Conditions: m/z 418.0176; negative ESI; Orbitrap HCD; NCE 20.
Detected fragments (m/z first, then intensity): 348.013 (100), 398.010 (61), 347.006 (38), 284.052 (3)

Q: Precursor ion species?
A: [M-H]-
Q: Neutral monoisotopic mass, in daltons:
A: 419.0251
Q: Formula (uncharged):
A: C17H10F5NO4S
Q: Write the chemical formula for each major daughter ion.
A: 398.010 C17H8F4NO4S-, 284.052 C16H8F2NO2-
Q: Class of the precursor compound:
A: Ethers
Q: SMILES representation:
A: c1(S(=O)(=O)C(F)F)ccc(Oc2cc(F)cc(C#N)c2)c2c1C(O)C(F)(F)C2
Q: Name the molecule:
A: (Rac)-PT2399
